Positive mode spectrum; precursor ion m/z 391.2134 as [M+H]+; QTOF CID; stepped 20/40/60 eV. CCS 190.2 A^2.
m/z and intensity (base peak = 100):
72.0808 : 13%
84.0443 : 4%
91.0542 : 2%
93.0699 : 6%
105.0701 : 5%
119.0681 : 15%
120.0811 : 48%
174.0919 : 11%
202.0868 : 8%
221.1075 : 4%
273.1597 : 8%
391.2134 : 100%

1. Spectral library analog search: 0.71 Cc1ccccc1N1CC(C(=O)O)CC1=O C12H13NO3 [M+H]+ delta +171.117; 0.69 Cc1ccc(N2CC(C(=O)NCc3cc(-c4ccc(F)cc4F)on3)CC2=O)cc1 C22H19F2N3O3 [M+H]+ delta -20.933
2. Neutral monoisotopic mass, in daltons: 390.2056
3. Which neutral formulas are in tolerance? C17H32Cl2N6 (-1.1 ppm), C23H26N4O2 (+1.4 ppm), C10H28F2N10O2S (-6.2 ppm), C15H33ClF2N4OS (+7.6 ppm); 76 CHNOPSFCl formulas within 10 ppm
4. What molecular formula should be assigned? C23H26N4O2
5. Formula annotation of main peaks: 174.0919 C11H12NO+, 120.0811 C8H10N+, 72.0808 C4H10N+
6. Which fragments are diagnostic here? 91.0542 = benzyl/tropylium
7. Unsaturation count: 13
8. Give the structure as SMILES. CC(C)N1CC(C(=O)NCc2ccc(Cn3cnc4ccccc43)cc2)CC1=O
